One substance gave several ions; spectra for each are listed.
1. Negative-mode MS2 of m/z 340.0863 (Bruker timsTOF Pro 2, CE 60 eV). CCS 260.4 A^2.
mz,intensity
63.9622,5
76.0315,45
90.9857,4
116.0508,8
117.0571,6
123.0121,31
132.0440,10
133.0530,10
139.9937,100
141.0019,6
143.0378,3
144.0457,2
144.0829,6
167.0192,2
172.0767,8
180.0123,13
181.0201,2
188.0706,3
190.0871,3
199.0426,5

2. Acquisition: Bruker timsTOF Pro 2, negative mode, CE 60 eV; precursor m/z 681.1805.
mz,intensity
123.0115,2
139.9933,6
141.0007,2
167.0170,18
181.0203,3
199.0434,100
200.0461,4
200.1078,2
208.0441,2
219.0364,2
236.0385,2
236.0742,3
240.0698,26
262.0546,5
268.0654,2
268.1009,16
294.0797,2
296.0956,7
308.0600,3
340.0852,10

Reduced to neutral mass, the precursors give 341.0936 from 340.0863 as [M-H]-; 341.0939 from 681.1805 as [2M-H]-.
Q: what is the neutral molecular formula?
C15H19NO6S
Annotated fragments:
from the [M-H]- precursor, 180.0123 C8H6NO2S-, 139.9937 C6H4O2S-, 133.0530 C8H7NO-, 123.0121 C3H7O3S-, 76.0315 C6H4-
Translate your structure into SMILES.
COCCS(=O)(=O)c1ccc(C(=O)N2CCCC2C(=O)O)cc1
